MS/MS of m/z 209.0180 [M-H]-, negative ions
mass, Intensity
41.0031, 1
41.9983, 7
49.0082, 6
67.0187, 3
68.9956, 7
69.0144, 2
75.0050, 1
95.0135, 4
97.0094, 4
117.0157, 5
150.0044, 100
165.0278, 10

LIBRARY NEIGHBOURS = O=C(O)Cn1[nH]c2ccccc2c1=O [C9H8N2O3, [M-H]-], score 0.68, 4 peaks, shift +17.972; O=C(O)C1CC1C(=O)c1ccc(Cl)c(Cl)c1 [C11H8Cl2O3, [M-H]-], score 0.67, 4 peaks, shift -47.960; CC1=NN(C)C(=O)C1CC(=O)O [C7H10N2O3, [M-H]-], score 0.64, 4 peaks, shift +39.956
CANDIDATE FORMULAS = C6H5F3N2O3 (+0.2 ppm), C12H6N2S (+0.5 ppm), C7H9F2O3P (-2.2 ppm), C11H8ClFO (+2.4 ppm), C8H9ClF2O2 (-3.0 ppm); 7 CHNOPSFCl formulas within 5 ppm
FORMULA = C6H5F3N2O3
SMILES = O=C(O)CN1N=C(C(F)(F)F)CC1=O
INSTRUMENT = Orbitrap ID-X
COLLISION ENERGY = NCE 60
